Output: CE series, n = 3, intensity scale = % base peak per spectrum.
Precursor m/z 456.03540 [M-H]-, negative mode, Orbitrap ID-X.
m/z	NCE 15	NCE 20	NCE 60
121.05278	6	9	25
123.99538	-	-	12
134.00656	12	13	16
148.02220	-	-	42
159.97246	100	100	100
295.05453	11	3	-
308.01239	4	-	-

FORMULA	C22H17Cl2N3O2S
NAME	diflapolin
SMILES	c1(Cl)ccc(NC(=O)Nc2ccc(OCc3nc4ccccc4s3)cc2C)cc1Cl
